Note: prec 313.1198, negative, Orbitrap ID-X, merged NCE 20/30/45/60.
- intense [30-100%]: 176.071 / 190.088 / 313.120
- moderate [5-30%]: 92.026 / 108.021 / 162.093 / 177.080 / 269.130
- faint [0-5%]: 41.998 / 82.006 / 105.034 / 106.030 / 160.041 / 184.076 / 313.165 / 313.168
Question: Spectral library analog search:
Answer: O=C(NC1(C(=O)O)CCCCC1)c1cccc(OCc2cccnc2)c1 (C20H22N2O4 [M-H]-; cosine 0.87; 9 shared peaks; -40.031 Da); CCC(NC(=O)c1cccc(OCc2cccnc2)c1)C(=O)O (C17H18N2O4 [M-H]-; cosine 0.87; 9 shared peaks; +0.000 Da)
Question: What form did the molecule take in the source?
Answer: [M-H]-
Question: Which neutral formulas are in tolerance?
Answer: C10H24ClN4O3P (-1.2 ppm), C17H18N2O4 (+1.3 ppm), C12H21F3N2O2S (-1.6 ppm), C20H17F3 (-3.7 ppm), C15H23O5P (-3.9 ppm); 22 CHNOPSFCl formulas within 5 ppm
Question: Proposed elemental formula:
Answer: C17H18N2O4
Question: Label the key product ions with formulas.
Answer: 190.088 C11H12NO2-; 177.080 C10H11NO2-; 176.071 C10H10NO2-; 162.093 C10H12NO-; 92.026 C6H4O-
Question: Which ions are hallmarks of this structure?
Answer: 41.998 = cyanate
Question: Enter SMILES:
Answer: CC(C)(NC(=O)c1cccc(OCc2cccnc2)c1)C(=O)O
